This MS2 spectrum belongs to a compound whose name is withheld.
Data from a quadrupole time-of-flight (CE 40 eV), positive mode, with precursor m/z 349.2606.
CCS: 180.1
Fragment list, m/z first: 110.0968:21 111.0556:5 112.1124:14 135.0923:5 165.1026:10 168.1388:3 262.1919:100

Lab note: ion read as [M+H]+, so M = 349.2606 - 1.0073 = 348.2533 Da.
Tolerance 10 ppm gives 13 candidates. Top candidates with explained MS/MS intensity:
C16H33FN4O3 -1.0 ppm, 24%
C19H32N4O2 +2.3 ppm, 100%
C17H37N2O3P -2.5 ppm, 24%
C12H29FN10O +6.7 ppm, 91%
C24H32N2 -9.3 ppm, 25%
The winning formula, C19H32N4O2, shows a +2.3 ppm deviation and RDBE 6.
Fragment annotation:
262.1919 C15H24N3O+, loss of morpholine (C4H9NO)
168.1388 C10H18NO+, loss of C9H15N3O
165.1026 C9H13N2O+, loss of C10H20N2O
135.0923 C8H11N2+, loss of C11H22N2O2
112.1124 C7H14N+, loss of C12H19N3O2
111.0556 C5H7N2O+, loss of C14H26N2O
110.0968 C7H12N+, loss of C12H21N3O2
Substructure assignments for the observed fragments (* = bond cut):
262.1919 *CC1CCN(CC2CCOC2c2ccnn2C)CC1
165.1026 *CC1CCOC1c1ccnn1C
112.1124 *CC1CCN(C*)CC1
111.0556 *OC(*)c1ccnn1C
Output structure Cn1nccc1C1OCCC1CN1CCC(CN2CCOCC2)CC1, formula C19H32N4O2.
